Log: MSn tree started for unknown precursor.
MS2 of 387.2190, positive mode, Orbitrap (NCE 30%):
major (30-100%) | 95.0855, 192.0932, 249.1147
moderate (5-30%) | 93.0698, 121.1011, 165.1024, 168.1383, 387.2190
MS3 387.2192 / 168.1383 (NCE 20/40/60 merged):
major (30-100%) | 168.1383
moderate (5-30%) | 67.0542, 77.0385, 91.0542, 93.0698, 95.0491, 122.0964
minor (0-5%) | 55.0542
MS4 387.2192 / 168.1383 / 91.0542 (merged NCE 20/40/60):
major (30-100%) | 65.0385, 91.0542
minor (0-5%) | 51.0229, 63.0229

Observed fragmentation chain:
C21H28FN4O2+, minus C11H10FN3O gives C10H18NO+, minus C3H11NO gives C7H7+
Question: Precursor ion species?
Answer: [M+H]+
Question: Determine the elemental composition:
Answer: C21H27FN4O2
Question: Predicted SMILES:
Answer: Cc1cc(NC(=O)CNC2CCCC23CCOCC3)n(-c2ccc(F)cc2)n1
